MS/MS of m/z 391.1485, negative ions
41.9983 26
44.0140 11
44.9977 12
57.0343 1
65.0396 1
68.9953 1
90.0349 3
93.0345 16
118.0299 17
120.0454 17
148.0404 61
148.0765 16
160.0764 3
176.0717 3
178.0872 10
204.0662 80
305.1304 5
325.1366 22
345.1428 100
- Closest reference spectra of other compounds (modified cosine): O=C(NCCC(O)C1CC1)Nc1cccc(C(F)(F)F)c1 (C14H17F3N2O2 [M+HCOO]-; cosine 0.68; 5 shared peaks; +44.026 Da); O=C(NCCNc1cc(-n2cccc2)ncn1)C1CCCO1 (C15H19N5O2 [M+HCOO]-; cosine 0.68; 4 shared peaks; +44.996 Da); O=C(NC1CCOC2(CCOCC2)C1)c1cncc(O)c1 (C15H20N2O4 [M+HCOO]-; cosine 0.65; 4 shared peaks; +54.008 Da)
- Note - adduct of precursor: [M+HCOO]-
- What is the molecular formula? C16H21F3N2O3
- NEUTRAL_LOSSES: CH2O2 (formic acid from the adduct) to 345.1428
- Structure, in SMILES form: CC(C)C(NC(=O)NC1c2ccccc2OCC1CO)C(F)(F)F
- Instrument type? Orbitrap ID-X, MSn scans merged into one pseudo-MS2
- Collision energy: stepped or merged NCE 15/20/40/60
